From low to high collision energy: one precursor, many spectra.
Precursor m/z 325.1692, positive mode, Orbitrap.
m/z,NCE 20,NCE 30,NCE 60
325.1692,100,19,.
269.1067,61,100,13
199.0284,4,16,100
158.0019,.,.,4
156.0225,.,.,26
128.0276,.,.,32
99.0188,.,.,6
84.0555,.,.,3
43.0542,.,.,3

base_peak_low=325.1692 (C15H25N4O2S+); base_peak_high=199.0284 (C6H7N4O2S+)
adduct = [M+H]+
formula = C15H24N4O2S
smiles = CCCCCn1c(SC(C)CC)nc2c1c(=O)[nH]c(=O)n2C
